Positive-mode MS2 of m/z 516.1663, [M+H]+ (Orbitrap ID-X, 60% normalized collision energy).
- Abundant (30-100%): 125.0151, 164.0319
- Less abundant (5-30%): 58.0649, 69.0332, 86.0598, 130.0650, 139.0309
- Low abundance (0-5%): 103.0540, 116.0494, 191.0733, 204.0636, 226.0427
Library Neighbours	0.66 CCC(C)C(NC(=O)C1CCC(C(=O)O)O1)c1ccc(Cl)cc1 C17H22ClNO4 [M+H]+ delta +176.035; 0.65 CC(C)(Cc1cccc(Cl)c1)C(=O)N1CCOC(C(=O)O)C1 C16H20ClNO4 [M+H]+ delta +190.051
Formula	C27H25ClF3N3O2
Precursor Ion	C27H26ClF3N3O2+
Fragments	164.0319 C6H5F3NO+, 130.0650 C9H8N+, 125.0151 C7H6Cl+
Rdbe	15
Smiles	c1(C#N)cccc(C(Cc2ccc(Cl)cc2)C(C)NC(=O)C(C)(C)Oc2ccc(C(F)(F)F)cn2)c1
